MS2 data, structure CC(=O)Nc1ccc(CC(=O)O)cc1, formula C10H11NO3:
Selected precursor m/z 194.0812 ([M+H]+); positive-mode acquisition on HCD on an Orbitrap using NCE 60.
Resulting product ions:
+++ (30-100%): m/z 106.0647
++ (5-30%): m/z 43.0176, 79.0538
+ (0-5%): m/z 95.0487
